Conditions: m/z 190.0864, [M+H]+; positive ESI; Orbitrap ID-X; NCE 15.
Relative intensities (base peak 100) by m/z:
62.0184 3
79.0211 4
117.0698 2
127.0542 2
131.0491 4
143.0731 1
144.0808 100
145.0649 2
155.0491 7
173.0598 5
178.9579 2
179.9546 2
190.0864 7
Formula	C11H11NO2
Groups	carboxylic acid; primary amine; benzene ring; alkyne
Smiles	C#Cc1ccc(CC(N)C(=O)O)cc1
